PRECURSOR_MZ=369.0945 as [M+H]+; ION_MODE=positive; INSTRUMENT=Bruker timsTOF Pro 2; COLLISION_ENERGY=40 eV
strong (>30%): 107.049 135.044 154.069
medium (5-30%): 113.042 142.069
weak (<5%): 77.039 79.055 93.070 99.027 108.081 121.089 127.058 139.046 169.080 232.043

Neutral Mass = 368.0864
Candidate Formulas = C8H20Cl2F2N8S (-1.2 ppm), C16H20N2O4S2 (+2.1 ppm), C27H12O2 (+9.5 ppm); 153 CHNOPSFCl formulas within 10 ppm
Formula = C16H20N2O4S2
Precursor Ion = C16H21N2O4S2+
Fragments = 154.069 C8H12NS+; 142.069 C7H12NS+; 135.044 C8H7O2+; 113.042 C6H9S+; 107.049 C7H7O+; 77.039 C6H5+
Name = 4-({[(4-tert-butyl-1,3-thiazol-2-yl)methyl]sulfamoyl}methyl)benzoic acid
Smiles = CC(C)(C)c1csc(CNS(=O)(=O)Cc2ccc(C(=O)O)cc2)n1
